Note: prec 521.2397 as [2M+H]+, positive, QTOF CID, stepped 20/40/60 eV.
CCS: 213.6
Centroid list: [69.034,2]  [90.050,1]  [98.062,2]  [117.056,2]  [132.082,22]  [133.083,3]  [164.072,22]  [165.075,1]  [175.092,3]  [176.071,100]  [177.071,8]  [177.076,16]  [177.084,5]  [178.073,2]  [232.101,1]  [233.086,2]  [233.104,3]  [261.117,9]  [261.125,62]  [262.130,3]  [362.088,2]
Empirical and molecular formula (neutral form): C14H16N2O3
What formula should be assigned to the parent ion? C28H33N4O6+
Interpreted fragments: 261.125 C14H17N2O3+; 176.071 C10H10NO2+; 164.072 C9H10NO2+
Predicted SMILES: O=C(NCc1ccc(N2CCOC2=O)cc1)C1CC1
Name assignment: N-{[4-(2-oxo-1,3-oxazolidin-3-yl)phenyl]methyl}cyclopropanecarboxamide
